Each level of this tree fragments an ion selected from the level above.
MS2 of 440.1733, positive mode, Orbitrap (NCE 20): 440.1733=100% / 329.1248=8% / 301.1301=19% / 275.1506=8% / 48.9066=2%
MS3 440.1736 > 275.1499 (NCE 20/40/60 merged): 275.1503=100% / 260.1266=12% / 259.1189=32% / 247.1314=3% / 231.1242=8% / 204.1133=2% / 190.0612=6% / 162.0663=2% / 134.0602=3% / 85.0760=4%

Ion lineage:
C22H23FN5O4+ -(C8H4FNO2)-> C14H19N4O2+
Ionized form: [M+H]+. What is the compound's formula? C22H22FN5O4. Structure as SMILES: CCCc1nc2c3cc(OC)c(OC)cc3n(CC(=O)Nc3ccc(F)cc3)c(=O)n2n1.
